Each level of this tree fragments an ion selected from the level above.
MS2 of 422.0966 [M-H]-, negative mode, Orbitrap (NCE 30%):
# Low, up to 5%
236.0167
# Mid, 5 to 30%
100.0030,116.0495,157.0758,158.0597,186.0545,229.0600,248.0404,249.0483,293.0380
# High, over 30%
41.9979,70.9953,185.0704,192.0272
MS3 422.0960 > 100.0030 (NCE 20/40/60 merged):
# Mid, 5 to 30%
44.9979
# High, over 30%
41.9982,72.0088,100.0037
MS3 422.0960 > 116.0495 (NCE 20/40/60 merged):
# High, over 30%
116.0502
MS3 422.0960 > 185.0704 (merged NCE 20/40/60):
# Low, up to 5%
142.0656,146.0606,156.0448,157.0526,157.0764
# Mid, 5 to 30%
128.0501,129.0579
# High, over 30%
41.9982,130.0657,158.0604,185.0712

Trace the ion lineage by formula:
C22H17FN3O3S- -(C19H15FN2S)-> C3H2NO3-
1. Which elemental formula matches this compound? C22H18FN3O3S
2. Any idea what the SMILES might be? Cc1nc(-c2ccccc2F)sc1C(=O)NC(Cc1c[nH]c2ccccc12)C(=O)O
